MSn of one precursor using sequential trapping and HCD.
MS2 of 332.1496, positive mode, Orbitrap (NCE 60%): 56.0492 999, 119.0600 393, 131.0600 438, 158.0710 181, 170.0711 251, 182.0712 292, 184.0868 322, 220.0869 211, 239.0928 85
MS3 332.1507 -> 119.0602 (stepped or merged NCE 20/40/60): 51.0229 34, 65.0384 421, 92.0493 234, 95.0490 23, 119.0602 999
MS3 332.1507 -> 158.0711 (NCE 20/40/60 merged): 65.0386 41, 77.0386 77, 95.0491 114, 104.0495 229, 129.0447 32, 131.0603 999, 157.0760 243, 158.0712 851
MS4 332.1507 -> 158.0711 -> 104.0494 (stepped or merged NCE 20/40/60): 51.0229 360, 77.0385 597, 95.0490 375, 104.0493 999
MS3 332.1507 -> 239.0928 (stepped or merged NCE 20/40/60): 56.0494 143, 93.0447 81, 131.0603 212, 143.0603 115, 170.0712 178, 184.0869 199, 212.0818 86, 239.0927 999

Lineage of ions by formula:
C19H18N5O+ -(C12H11N3O)-> C7H7N2+
C19H18N5O+ -(C6H7N)-> C13H11N4O+
ADDUCT: [M+H]+
FORMULA: C19H17N5O
SMILES: Cc1c(N=Cc2nc3ccccc3[nH]2)c(=O)n(-c2ccccc2)n1C
